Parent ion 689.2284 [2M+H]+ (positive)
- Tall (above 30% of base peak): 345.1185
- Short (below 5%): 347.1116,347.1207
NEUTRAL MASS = 344.1107
FORMULA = C17H17FN4OS
INSTRUMENT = Bruker timsTOF Pro 2
COLLISION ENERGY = 20 eV
CCS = 244.8
